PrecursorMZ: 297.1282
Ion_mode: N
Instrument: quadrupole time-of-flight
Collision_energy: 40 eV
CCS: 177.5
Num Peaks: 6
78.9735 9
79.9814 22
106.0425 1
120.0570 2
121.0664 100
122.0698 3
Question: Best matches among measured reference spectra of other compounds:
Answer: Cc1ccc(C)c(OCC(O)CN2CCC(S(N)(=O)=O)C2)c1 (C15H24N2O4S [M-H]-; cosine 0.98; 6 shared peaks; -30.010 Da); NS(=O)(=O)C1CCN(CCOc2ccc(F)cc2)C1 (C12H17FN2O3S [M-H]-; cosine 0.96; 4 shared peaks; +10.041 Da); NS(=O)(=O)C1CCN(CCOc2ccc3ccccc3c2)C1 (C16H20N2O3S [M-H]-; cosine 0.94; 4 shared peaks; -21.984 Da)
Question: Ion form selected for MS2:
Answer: [M-H]-
Question: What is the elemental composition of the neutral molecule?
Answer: C14H22N2O3S
Question: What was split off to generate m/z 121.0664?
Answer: C6H12N2O2S
Question: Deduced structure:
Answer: Cc1cc(C)cc(OCCN2CCC(S(N)(=O)=O)C2)c1
